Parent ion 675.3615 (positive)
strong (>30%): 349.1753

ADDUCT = [2M+Na]+
FORMULA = C17H22N6O
INSTRUMENT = Bruker timsTOF Pro 2
COLLISION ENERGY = stepped 20/40/60 eV
CCS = 256.1
